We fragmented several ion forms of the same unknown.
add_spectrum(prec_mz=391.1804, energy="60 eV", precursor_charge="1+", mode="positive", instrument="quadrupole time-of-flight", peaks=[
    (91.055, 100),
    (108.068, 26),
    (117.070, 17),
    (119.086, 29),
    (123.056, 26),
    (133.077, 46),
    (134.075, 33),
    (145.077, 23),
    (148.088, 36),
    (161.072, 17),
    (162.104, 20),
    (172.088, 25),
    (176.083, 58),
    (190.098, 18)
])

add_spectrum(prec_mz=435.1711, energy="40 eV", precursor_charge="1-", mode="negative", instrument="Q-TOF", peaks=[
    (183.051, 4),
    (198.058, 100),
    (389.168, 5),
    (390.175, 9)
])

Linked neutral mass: 390.1731 from 391.1804 as [M+H]+, 390.1729 from 435.1711 as [M+HCOO]-
formula	C19H26N4O3S
fragments	from the [M+HCOO]- precursor, 390.175 C19H26N4O3S-, 389.168 C19H25N4O3S-, 198.058 C9H12NO2S-
smiles	CC(C)c1cccc(S(=O)(=O)N2CCCC(c3nn(C)cc3C(N)=O)C2)c1
